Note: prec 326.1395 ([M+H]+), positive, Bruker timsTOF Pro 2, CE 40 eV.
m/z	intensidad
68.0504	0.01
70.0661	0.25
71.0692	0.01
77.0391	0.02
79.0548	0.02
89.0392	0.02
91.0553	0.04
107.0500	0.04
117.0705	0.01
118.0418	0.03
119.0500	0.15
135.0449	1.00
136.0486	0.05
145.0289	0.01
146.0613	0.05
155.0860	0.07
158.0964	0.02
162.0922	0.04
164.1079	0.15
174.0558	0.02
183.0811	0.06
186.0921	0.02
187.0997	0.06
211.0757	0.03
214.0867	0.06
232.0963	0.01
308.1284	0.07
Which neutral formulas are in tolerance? C12H25ClN3O3P (+0.1 ppm), C19H19NO4 (+2.5 ppm), C14H19F4NO3 (+6.5 ppm), C12H24FN3O2S2 (+8.7 ppm); 44 CHNOPSFCl formulas within 10 ppm. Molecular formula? C19H19NO4. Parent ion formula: C19H20NO4+. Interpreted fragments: 308.1284 C19H18NO3+; 164.1079 C10H14NO+; 135.0449 C8H7O2+; 119.0500 C8H7O+; 70.0661 C4H8N+. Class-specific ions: 91.0553 = benzyl/tropylium; 70.0661 = pyrrolinium (proline/pyrrolidine immonium). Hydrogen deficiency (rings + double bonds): 11. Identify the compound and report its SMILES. O=C(O)c1cccc(CC(=O)N2CCC(Oc3ccccc3)C2)c1.
